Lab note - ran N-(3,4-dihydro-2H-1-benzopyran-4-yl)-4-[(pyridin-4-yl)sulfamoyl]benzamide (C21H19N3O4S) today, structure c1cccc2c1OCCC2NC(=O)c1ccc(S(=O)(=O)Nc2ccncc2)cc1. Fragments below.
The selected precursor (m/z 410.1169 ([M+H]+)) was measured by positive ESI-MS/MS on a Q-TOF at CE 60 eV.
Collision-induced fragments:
133.065: 0.361
115.055: 0.031
105.070: 1.000
103.054: 0.123
94.053: 0.157
91.054: 0.026
79.054: 0.141
77.039: 0.119
67.042: 0.056
